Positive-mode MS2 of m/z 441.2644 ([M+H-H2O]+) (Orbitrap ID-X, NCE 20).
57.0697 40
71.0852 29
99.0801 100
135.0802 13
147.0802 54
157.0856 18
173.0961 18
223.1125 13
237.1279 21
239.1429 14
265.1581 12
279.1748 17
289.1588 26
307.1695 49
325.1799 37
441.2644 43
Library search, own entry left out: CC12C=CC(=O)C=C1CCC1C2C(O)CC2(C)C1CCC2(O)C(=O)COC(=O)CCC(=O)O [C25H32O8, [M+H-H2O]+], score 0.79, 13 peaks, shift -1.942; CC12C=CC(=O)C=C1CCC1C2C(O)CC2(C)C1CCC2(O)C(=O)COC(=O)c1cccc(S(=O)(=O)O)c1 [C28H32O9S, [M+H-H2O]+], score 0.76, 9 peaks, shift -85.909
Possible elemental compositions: C27H38O6 (+1.9 ppm), C21H34N10S (-2.6 ppm), C13H32F6N10O (+2.6 ppm), C19H43ClN4O4S (-3.6 ppm), C26H33F3N4 (+4.3 ppm); 53 CHNOPSFCl formulas within 5 ppm
Formula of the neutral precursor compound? C27H38O6
Precursor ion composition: C27H37O5+
Major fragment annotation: 307.1695 C21H23O2+, 147.0802 C10H11O+, 99.0801 C6H11O+
Telltale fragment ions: 57.0697 = butyl cation
Structure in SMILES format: CC(C)(C)CC(=O)OCC(=O)C1(O)CCC2C3CCC4=CC(=O)C=CC4(C)C3C(O)CC21C
Known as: prednisolone tebutate
